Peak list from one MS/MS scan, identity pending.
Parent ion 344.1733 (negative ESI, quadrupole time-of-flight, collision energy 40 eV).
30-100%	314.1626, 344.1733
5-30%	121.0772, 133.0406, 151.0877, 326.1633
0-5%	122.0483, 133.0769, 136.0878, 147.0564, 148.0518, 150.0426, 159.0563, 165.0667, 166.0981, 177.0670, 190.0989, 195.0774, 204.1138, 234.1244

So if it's [M-H]-, the molecule itself is 344.1733 + 1.0073 = 345.1806 Da.
Candidates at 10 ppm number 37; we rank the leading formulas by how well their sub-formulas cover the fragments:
C17H23N5O3 +1.4 ppm, 100%
C11H24N9O2P +4.4 ppm, 100%
C14H27N5O3S -8.4 ppm, 100%
C15H22F3N5O +8.5 ppm, 100%
C14H24FN5O4 -1.9 ppm, 98%
Equal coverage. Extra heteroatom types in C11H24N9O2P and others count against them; C17H23N5O3 stands (+1.4 ppm, RDBE 9).
Fragment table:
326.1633 C17H20N5O2-, loss of water (H2O)
314.1626 C16H20N5O2-, loss of formaldehyde (CH2O)
165.0667 C8H9N2O2-, loss of C9H13N3O
151.0877 C8H11N2O-, loss of C9H11N3O2
147.0564 C8H7N2O-, loss of C9H15N3O2
133.0406 C7H5N2O-, loss of C10H17N3O2
121.0772 C7H9N2-, loss of C10H13N3O3
Likely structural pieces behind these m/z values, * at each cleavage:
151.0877 *c1c[nH]nc1C1CCOCC1
The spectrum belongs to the C17H23N5O3 compound Cn1cc(C2CN(C(=O)c3c[nH]nc3C3CCOCC3)CCO2)cn1.
